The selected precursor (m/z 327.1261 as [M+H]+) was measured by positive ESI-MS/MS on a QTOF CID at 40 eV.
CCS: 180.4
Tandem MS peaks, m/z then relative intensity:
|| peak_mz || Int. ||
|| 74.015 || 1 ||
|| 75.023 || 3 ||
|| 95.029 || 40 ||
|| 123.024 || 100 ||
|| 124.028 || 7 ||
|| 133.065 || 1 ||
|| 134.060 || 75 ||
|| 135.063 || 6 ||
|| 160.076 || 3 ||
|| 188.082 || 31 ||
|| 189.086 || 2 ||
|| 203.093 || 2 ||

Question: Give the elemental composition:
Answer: C17H15FN4O2
Question: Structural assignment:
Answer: COc1ccc(-c2nc(CNC(=O)c3cccc(F)c3)n[nH]2)cc1
Question: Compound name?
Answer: 3-fluoro-N-{[5-(4-methoxyphenyl)-1H-1,2,4-triazol-3-yl]methyl}benzamide
